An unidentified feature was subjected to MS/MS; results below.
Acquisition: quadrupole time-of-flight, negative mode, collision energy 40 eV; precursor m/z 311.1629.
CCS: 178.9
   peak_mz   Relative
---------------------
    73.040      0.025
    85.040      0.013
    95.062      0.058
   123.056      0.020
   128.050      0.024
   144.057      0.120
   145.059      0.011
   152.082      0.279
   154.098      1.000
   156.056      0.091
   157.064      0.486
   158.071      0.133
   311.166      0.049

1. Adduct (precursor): [M-H]-
2. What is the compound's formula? C16H20N6O
3. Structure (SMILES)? CN1C(=O)NC2CN(Cc3c[nH]nc3-c3cccnc3)CCC21
